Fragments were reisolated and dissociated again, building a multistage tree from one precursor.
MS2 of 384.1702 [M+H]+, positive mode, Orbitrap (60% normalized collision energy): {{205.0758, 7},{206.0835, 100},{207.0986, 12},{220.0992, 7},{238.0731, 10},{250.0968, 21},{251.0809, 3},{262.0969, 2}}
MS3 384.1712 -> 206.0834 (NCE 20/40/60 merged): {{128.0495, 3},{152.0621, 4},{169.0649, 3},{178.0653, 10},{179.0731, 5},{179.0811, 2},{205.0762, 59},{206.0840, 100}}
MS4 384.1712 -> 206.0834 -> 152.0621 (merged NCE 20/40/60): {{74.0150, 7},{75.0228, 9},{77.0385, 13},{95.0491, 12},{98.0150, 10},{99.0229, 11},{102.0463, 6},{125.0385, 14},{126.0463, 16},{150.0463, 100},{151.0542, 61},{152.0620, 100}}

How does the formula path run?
C24H22N3O2+ -(C10H12NO2)-> C14H10N2+ -(C2H2N2)-> C12H8+
So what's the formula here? C24H21N3O2. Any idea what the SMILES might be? O=C(NC(CO)Cc1ccccc1)c1cc(-c2ccncc2)nc2ccccc12.
